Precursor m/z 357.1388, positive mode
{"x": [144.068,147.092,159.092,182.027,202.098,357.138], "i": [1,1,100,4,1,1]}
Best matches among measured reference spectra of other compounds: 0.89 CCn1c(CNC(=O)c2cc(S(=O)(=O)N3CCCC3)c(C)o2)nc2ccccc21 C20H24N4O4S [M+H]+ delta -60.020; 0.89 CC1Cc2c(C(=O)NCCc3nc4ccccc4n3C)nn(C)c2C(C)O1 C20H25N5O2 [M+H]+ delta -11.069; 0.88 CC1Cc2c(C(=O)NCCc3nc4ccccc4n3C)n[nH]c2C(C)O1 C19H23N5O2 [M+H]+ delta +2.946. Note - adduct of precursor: [M+H]+. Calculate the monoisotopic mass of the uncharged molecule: 356.1307. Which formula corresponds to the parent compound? C18H20N4O2S. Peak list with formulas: 182.027 C8H8NO2S+; 159.092 C10H11N2+. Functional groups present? amide, benzene ring, imidazole, thiazole. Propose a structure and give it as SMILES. c1sc(C2CCCO2)nc1C(=O)NCc1nc2cc(C)ccc2n1C. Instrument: Bruker timsTOF Pro 2. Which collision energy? 40 eV. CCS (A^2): 192.6.
